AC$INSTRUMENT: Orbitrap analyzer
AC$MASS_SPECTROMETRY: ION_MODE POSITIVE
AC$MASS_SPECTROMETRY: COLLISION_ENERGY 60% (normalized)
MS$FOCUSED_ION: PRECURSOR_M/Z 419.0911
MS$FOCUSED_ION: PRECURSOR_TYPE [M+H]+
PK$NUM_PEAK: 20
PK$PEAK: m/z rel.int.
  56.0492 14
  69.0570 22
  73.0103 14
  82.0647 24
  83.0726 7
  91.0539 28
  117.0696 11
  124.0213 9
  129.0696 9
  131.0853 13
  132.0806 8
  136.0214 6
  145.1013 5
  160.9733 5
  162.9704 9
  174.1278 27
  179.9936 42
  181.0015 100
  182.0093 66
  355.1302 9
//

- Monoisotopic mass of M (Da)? 418.0843
- Formula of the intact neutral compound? C20H22N2O2S3
- MS2 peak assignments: 182.0093 C8H8NS2+; 181.0015 C8H7NS2+; 179.9936 C8H6NS2+; 174.1278 C12H16N+; 91.0539 C7H7+
- List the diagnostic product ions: 91.0539 = benzyl/tropylium
- Proposed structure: Cc1csc(-c2csc(S(=O)(=O)N3CCC(Cc4ccccc4)CC3)c2)n1
- Molecule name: 4-BENZYL-1-{[4-(4-METHYL-1,3-THIAZOL-2-YL)THIOPHEN-2-YL]SULFONYL}PIPERIDINE
